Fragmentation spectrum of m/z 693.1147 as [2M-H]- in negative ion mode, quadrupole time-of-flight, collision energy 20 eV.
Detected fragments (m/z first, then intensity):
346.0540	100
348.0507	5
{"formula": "C15H14ClN5OS", "precursor_ion": "C30H27Cl2N10O2S2-", "fragments": "346.0540 C15H13ClN5OS-"}
